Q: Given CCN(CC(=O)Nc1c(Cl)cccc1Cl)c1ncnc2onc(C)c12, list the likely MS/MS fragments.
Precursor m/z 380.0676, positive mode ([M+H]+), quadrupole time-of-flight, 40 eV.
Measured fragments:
191.093  1.000
148.051  0.963
163.063  0.617
173.988  0.569
162.067  0.398
150.067  0.225
279.009  0.174
124.088  0.159
107.025  0.148
167.014  0.146
125.095  0.123
244.040  0.117
